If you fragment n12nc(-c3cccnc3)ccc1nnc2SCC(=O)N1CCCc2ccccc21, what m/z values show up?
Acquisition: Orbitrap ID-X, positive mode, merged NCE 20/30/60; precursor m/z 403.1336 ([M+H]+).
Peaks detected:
# Product m/z, Height (%), Ion
270.044, 100, C12H8N5OS+
242.049, 32, C11H8N5S+
198.077, 22, C10H8N5+
403.133, 14, C21H19N6OS+
156.055, 6, 
78.034, 6, C5H4N+
183.066, 6, 
79.041, 4, C5H5N+
187.032, 4, 
118.065, 4, C8H8N+
184.074, 3, 
170.071, 3, 
